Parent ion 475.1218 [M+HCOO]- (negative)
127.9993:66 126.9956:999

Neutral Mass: 430.1230
Formula: C21H23ClN4O2S
Fragments: 126.9956 C6H4ClO-
Groups: amide; benzene ring; piperidine; thiophene; pyrimidine; aryl chloride
Smiles: CC(CNC(=O)C1CCCN(c2ncnc3sccc23)C1)Oc1ccc(Cl)cc1
Instrument: Bruker timsTOF Pro 2
Collision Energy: 60 eV
Ccs: 212.2
